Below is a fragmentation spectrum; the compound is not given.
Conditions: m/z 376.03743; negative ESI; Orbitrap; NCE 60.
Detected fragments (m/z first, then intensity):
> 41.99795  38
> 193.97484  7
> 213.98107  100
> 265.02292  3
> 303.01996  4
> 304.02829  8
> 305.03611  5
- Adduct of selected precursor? [M-H]-
- Exact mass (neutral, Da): 377.0446
- Which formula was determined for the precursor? C17H9F3N3O2S-
- Annotated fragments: 41.99795 CNO-
- The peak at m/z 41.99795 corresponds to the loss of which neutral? C16H9F3N2OS
- What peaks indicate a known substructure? 41.99795 = cyanate
- Assigned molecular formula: C17H10F3N3O2S
- Can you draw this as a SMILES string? O=c1[nH]c(=O)c2sc3nc(Cc4ccccc4)cc(C(F)(F)F)c3c2[nH]1
